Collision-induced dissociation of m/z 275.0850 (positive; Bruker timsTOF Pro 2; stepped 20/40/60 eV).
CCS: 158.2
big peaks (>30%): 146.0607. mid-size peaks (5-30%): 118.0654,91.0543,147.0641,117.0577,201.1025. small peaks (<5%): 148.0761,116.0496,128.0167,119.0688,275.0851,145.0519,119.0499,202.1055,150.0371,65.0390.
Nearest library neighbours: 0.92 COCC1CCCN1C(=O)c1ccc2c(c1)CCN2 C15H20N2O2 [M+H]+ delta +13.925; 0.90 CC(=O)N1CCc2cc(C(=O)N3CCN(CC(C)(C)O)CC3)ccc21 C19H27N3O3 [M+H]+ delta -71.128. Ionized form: [M+H-H2O]+. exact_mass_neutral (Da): 292.0882. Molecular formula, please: C14H16N2O3S. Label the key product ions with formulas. 146.0607 C9H8NO+, 118.0654 C8H8N+, 91.0543 C7H7+. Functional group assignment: amide, benzene ring. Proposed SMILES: Cc1ccc(NC(=O)CS(=O)Cc2cc(C)on2)cc1. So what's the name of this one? 2-[(5-methyl-1,2-oxazol-3-yl)methanesulfinyl]-N-(4-methylphenyl)acetamide.
